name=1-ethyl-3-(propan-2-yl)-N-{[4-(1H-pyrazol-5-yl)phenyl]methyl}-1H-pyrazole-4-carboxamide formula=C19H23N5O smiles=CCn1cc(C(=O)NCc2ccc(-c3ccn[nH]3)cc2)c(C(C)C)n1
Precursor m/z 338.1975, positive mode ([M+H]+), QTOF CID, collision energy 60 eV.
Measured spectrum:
productMz = [77.0397, 103.0550, 126.0470, 127.0550, 128.0627, 130.0671, 137.0717, 140.0502, 157.0767];
RelativeIntensity = [4, 10, 2, 44, 100, 8, 3, 2, 82];
label = ["C6H5+", "", "", "", "", "", "C7H9N2O+", "C10H6N+", "C10H9N2+"]
CCS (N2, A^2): 189.8
